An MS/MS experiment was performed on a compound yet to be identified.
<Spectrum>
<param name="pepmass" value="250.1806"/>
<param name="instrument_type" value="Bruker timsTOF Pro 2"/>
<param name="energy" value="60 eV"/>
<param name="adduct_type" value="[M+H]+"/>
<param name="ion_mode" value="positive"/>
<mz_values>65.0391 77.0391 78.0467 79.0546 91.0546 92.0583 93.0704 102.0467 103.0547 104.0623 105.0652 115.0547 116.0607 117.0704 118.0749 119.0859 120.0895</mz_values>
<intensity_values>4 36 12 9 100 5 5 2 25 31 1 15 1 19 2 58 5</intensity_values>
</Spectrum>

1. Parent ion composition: C15H24NO2+
2. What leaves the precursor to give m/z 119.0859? C6H13NO2
3. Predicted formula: C15H23NO2
4. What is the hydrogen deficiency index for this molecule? 5
5. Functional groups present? alcohol; secondary amine; benzene ring
6. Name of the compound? 4-({[(2,4-dimethylphenyl)methyl]amino}methyl)oxan-4-ol
7. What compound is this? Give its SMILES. Cc1ccc(CNCC2(O)CCOCC2)c(C)c1
